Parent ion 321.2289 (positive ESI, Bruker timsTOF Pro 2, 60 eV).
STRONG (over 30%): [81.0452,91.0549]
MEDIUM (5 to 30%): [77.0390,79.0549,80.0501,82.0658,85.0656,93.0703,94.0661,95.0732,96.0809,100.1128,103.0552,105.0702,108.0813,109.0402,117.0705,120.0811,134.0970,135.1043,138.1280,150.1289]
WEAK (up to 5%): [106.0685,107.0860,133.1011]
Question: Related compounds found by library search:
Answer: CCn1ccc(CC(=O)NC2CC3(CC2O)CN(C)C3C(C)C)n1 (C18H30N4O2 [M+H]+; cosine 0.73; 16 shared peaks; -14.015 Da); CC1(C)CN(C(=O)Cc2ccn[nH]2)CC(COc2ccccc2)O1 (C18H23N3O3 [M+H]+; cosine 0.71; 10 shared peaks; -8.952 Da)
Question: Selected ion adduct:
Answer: [M+H]+
Question: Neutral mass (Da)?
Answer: 320.2212
Question: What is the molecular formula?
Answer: C17H28N4O2
Question: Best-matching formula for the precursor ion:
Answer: C17H29N4O2+
Question: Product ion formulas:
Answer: 105.0702 C8H9+; 91.0549 C7H7+; 81.0452 C4H5N2+
Question: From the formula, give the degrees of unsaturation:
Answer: 6
Question: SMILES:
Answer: CCN1CC2(CC(O)C(NC(=O)Cc3ccn[nH]3)C2)C1C(C)C
